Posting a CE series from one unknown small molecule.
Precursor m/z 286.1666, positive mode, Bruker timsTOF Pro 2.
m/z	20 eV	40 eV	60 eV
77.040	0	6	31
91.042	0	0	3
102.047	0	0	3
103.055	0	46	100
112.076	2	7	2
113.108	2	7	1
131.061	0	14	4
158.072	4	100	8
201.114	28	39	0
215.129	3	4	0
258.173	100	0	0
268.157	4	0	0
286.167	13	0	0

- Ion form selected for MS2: [M+H]+
- Chemical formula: C15H19N5O
- Which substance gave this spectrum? 3,3-dimethyl-4-[(1-phenyl-1H-1,2,4-triazol-3-yl)methyl]piperazin-2-one
- Candidate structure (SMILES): CC1(C)C(=O)NCCN1Cc1ncn(-c2ccccc2)n1
